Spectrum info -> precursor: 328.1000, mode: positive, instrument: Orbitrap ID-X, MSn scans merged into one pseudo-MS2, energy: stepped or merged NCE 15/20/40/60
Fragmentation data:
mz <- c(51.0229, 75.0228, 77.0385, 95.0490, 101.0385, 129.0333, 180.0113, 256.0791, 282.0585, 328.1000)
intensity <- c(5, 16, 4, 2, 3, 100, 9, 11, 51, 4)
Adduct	[M+H]+
Neutral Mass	327.0929
Precursor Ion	C18H18NO3S+
Fragments	282.0585 C16H12NO2S+; 129.0333 C9H5O+; 75.0228 C6H3+
Neutral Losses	C2H6O (ethanol) to 282.0585
Diagnostic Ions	77.0385 = phenyl
Formula	C18H17NO3S
Rdbe	11
Groups	ester; amide; benzene ring; thiophene; alkyne
Smiles	CCOC(=O)c1c(NC(=O)C#Cc2ccccc2)sc(C)c1C
